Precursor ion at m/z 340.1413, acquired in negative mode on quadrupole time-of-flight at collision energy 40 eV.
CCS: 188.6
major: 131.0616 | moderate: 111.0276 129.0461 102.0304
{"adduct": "[M-H]-", "formula": "C17H19N5O3", "smiles": "Cn1cc(OC2COCC2NC(=O)Cn2cc3ccccc3n2)cn1"}
